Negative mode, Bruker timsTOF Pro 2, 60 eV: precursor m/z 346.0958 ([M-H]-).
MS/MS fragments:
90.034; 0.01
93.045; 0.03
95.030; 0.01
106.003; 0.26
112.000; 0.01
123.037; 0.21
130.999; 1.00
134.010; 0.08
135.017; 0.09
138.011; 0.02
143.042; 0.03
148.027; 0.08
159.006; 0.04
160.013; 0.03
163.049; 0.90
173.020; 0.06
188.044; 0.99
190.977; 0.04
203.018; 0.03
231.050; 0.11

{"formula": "C13H16F3N5OS", "precursor_ion": "C13H15F3N5OS-", "smiles": "c1(C(C)(C)C)nsc(NC(=O)c2cn(CC)nc2C(F)(F)F)n1", "name": "N-(3-tert-butyl-1,2,4-thiadiazol-5-yl)-1-ethyl-3-(trifluoromethyl)-1H-pyrazole-4-carboxamide"}
